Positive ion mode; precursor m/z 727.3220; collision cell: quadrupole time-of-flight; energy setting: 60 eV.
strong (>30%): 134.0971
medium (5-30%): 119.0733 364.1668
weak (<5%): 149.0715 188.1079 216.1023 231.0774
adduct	[2M+H]+
formula	C21H21N3O3
precursor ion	C42H43N6O6+
smiles	CCc1ccccc1N1CC(C(=O)N2CC(=O)Nc3ccccc32)CC1=O
name	4-[1-(2-ethylphenyl)-5-oxopyrrolidine-3-carbonyl]-1,2,3,4-tetrahydroquinoxalin-2-one
